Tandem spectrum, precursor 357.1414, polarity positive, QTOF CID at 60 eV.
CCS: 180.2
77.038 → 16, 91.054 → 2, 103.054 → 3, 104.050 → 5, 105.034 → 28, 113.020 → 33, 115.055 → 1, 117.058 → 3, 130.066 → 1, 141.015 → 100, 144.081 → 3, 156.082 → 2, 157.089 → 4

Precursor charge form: [M+H]+
Formula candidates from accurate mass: C20H18F2N2O2 (+1.4 ppm), C17H25ClN2O2S (+4.5 ppm), C13H15F3N8O (+5.7 ppm); 81 CHNOPSFCl formulas within 10 ppm
Assigned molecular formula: C20H18F2N2O2
Main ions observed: 157.089 C11H11N+, 141.015 C7H3F2O+, 117.058 C8H7N+, 113.020 C6H3F2+, 105.034 C7H5O+, 104.050 C7H6N+, 77.038 C6H5+
Are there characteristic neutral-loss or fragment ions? 105.034 = benzoyl, 77.038 = phenyl
Does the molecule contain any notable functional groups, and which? amide; benzene ring; aryl fluoride
Top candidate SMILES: CC(C)(CNC(=O)c1ccc(F)cc1F)c1coc(-c2ccccc2)n1
